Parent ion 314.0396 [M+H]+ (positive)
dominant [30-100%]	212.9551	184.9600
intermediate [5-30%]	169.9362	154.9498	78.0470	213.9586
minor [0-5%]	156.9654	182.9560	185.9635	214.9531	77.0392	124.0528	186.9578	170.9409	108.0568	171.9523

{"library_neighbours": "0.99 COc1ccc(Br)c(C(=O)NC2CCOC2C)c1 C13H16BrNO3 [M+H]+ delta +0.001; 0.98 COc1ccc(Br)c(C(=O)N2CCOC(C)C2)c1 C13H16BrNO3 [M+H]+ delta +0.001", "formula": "C13H16BrNO3", "fragments": "212.9551 C8H6BrO2+, 184.9600 C7H6BrO+, 169.9362 C6H3BrO+", "groups": "amide; methoxy; benzene ring; aryl bromide", "name": "2-bromo-5-methoxy-N-[(oxolan-2-yl)methyl]benzamide", "smiles": "COc1ccc(Br)c(C(=O)NCC2CCCO2)c1", "instrument": "Bruker timsTOF Pro 2", "collision_energy": "40 eV", "ccs": "160.0"}
